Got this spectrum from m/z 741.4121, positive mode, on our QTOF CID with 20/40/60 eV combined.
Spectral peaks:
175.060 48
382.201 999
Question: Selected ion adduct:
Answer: [2M+Na]+
Question: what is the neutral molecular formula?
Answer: C19H26FN5O
Question: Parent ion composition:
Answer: C38H52F2N10NaO2+
Question: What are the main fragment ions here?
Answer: 382.201 C19H26FN5NaO+
